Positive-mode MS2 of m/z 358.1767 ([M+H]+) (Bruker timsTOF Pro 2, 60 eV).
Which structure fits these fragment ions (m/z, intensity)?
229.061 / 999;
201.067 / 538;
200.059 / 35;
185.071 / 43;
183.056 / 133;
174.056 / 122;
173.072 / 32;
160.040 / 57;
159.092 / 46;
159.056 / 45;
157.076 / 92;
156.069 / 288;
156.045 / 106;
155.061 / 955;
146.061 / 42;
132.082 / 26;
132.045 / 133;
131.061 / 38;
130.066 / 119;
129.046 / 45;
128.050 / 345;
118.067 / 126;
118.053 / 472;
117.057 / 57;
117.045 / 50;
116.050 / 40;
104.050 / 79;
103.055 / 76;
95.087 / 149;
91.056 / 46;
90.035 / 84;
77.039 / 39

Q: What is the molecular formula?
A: C19H23N3O4
Q: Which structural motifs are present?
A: carboxylic acid; amide; alcohol; benzene ring; pyrazole
Q: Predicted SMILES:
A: Cc1c(C(=O)O)cnn1-c1ccc(C(=O)NCC2CCCCC2O)cc1
